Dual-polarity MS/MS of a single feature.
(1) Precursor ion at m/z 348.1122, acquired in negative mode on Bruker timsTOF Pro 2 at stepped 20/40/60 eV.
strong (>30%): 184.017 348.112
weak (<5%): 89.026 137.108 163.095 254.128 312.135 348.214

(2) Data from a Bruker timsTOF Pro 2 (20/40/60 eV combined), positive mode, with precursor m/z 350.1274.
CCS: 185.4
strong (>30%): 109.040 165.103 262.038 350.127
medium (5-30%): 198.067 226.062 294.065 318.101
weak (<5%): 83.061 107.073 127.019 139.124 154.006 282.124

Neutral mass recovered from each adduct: 349.1195 from 348.1122 as [M-H]-; 349.1201 from 350.1274 as [M+H]+.
formula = C17H20ClN3O3
fragments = from the [M-H]- precursor, 254.128 C15H16N3O-; 184.017 C8H7ClNO2-
smiles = COC(=O)c1cccc(NC(=O)c2cnn(CC(C)C)c2C)c1Cl
